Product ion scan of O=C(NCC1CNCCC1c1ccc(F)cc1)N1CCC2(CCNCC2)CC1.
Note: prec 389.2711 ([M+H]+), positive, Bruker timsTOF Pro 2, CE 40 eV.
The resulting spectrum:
138.1282 ... 20 = C9H16N+
155.1550 ... 63 = C9H19N2+
190.1036 ... 8 = C12H13FN+
192.1188 ... 5 = C12H15FN+
235.1247 ... 100 = C13H16FN2O+
